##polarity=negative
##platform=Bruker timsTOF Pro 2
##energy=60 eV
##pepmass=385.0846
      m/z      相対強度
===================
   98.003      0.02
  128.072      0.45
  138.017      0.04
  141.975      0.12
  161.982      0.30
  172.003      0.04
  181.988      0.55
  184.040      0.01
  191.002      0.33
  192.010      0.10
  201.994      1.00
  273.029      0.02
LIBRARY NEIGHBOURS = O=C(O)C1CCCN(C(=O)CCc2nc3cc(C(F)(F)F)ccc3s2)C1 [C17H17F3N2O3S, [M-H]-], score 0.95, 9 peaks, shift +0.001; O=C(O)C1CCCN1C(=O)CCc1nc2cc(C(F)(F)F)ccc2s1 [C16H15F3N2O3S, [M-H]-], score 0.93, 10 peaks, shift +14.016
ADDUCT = [M-H]-
FORMULA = C17H17F3N2O3S
SMILES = CC1(C(=O)O)CCN(C(=O)CCc2nc3cc(C(F)(F)F)ccc3s2)C1
